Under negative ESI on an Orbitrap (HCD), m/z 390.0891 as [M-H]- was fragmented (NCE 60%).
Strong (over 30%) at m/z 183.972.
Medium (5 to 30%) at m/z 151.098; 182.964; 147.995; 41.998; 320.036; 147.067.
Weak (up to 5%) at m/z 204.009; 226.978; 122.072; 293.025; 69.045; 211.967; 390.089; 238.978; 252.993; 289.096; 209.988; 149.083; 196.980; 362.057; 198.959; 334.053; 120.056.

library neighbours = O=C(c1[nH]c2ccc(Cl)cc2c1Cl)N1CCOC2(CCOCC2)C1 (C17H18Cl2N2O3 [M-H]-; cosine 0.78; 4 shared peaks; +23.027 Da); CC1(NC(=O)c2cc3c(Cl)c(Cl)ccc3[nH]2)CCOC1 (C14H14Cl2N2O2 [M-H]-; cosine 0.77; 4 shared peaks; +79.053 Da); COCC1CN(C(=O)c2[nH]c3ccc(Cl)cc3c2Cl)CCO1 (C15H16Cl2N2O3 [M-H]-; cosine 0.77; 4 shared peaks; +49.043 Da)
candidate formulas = C11H21NO14 (+0.4 ppm), C18H19Cl2N5O (-0.7 ppm), C13H16ClF2N7O3 (-1.9 ppm), C15H19ClF5NO3 (-2.5 ppm), C16H17F4N3O2S (-3.5 ppm); 81 CHNOPSFCl formulas within 5 ppm
formula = C18H19Cl2N5O
smiles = C(=O)(c1cc2c(Cl)c(Cl)ccc2[nH]1)N1CCC(c2nncn2CC)CC1
